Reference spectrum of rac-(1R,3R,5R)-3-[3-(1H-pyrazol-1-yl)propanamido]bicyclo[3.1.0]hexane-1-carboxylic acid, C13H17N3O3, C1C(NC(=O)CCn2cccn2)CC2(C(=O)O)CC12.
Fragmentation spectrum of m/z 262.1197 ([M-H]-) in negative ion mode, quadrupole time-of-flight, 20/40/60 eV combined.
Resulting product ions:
mass: 262.120, 194.083, 150.093, 140.072, 123.045, 67.030
Int.: 0.54, 1.00, 0.02, 0.19, 0.03, 0.09
CCS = 159.2
